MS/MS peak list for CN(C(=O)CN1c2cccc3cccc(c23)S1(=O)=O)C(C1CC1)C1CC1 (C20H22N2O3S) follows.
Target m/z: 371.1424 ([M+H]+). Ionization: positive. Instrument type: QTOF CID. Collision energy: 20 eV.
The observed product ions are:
67.055,8.2|93.071,5.0|95.087,100.0|218.028,44.5|220.025,3.3|277.065,17.3|289.064,4.6|371.143,14.2
Ion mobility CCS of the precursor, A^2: 184.9
